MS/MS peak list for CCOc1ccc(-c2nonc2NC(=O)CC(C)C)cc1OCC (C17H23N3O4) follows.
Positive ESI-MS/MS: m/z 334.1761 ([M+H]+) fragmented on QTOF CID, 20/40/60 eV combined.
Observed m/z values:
dominant (>30%): 135.0320 / 191.0945 / 275.1393 / 304.1780 | intermediate (5-30%): 109.0290 / 137.0242 / 149.0353 [C7H5N2O2+] / 163.0653 / 165.0553 / 193.0865 / 205.0609 [C10H9N2O3+] / 221.1051 / 247.1076 / 250.1189 [C12H16N3O3+] / 261.1237 / 334.1758 [C17H24N3O4+] | minor (<5%): 81.0343 [C5H5O+] / 176.0456 / 204.0766 [C10H10N3O2+] / 233.0924 [C12H13N2O3+]
Ion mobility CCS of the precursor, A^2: 184.4
